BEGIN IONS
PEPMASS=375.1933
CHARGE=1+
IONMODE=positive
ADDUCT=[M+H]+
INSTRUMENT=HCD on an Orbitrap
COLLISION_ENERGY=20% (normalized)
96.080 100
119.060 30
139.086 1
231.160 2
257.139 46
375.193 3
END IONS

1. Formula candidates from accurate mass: C21H22N6O (+1.4 ppm), C18H23FN6O2 (-1.7 ppm), C20H26F4O2 (-2.3 ppm), C15H29F3N2O3S (+2.5 ppm), C13H32ClN4O4P (+2.8 ppm); 41 CHNOPSFCl formulas within 5 ppm
2. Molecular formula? C21H22N6O
3. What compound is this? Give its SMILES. CN1CCC(NC(=O)Nc2ccc(C#N)cc2)CC1c1nc2ccccc2[nH]1
4. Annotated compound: Glasdegib
